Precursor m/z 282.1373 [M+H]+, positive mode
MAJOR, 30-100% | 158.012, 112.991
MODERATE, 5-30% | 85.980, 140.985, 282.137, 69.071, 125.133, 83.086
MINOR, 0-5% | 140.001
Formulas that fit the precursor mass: C14H20ClN3O (+1.9 ppm), C15H15N5O (+8.4 ppm), C9H17F6N3 (-9.4 ppm); 20 CHNOPSFCl formulas within 10 ppm
Top-ranked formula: C14H20ClN3O
Major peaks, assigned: 158.012 C5H5ClN3O+; 140.985 C5H2ClN2O+; 125.133 C9H17+; 112.991 C4H2ClN2+; 69.071 C5H9+
Lost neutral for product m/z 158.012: C9H16
Annotation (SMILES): CC1CC(C)(C)CCC1NC(=O)c1ncncc1Cl
Give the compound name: 5-chloro-N-(2,4,4-trimethylcyclohexyl)pyrimidine-4-carboxamide
Instrument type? Bruker timsTOF Pro 2
Collision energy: 20/40/60 eV combined
Collision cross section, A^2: 162.5
